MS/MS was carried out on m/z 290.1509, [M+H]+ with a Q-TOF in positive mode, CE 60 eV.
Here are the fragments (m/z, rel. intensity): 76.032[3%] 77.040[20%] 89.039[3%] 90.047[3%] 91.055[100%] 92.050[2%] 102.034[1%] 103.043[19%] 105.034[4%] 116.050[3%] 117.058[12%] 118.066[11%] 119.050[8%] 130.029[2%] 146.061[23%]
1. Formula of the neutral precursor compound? C15H19N3O3
2. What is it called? (2R,3S)-4-[(3-cyano-4-methoxyphenyl)methyl]-2-methylmorpholine-3-carboxamide
3. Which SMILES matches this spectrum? COc1ccc(CN2CCOC(C)C2C(N)=O)cc1C#N
